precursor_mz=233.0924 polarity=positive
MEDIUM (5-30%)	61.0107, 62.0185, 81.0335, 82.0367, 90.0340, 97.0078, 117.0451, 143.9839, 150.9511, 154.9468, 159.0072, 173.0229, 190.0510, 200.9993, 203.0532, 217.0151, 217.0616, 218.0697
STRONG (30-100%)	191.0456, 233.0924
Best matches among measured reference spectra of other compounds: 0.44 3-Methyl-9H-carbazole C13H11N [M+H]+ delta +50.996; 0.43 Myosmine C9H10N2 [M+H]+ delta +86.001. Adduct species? [M+H]+. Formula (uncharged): C12H12N2O3. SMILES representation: CC(C)n1nc(C(=O)O)c2ccccc2c1=O. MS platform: Orbitrap ID-X. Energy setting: stepped or merged NCE 20/30/60.
